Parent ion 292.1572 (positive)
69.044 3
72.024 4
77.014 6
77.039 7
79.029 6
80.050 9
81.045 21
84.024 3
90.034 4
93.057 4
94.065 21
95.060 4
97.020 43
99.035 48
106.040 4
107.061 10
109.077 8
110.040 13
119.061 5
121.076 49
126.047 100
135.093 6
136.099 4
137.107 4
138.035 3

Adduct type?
[M+H]+
Molecular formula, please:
C14H18FN5O
What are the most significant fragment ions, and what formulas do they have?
126.047 C5H5FN3+; 121.076 C7H9N2+; 99.035 C4H4FN2+; 97.020 C4H2FN2+; 94.065 C6H8N+
Substructures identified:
pyrazole, pyrimidine, aryl fluoride
Propose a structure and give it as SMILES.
CCn1nccc1C1OCCC1CNc1ncc(F)cn1
MS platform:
Bruker timsTOF Pro 2
Energy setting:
60 eV
CCS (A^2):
164.3
